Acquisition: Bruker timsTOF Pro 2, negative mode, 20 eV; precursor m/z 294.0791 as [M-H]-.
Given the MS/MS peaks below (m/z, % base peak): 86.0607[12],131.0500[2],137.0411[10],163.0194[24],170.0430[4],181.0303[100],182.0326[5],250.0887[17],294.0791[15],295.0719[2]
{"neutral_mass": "295.0856", "precursor_ion": "C14H13FNO5-", "fragments": "250.0887 C13H13FNO3-; 170.0430 C11H5FN-; 137.0411 C8H6FO-; 86.0607 C4H8NO-", "formula": "C14H14FNO5", "groups": "carboxylic acid; amide; benzene ring; morpholine; aryl fluoride", "smiles": "O=C(O)C1COCCN1C(=O)C1Cc2cc(F)ccc2O1"}
